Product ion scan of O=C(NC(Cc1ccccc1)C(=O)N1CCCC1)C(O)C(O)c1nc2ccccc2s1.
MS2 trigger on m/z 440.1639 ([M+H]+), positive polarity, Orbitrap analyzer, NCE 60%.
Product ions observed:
m/z (Th) | Abund
:--- | :---
72.0807 | 100
98.0600 | 3
120.0807 | 15
136.0217 | 3
146.0601 | 5
148.0216 | 93
164.0166 | 3
165.0245 | 5
166.0324 | 3
176.0168 | 40
178.0324 | 5
180.0117 | 9
194.0272 | 66
204.0118 | 2
